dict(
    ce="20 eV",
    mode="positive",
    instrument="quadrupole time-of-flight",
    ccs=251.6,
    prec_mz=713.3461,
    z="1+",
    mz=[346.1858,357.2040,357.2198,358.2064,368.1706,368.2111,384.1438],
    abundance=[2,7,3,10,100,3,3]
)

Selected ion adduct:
[2M+Na]+
What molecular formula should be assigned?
C17H23N5O3
Anyone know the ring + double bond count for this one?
9
